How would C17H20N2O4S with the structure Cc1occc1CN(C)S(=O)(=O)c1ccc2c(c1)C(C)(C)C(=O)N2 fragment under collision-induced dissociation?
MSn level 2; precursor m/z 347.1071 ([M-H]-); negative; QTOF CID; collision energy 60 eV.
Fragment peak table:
LARGE [>30%]: [144.046 [C9H6NO-], 159.069 [C10H9NO-]]
MEDIUM [5-30%]: [160.041, 175.064, 187.087]
SMALL [<5%]: [172.064]
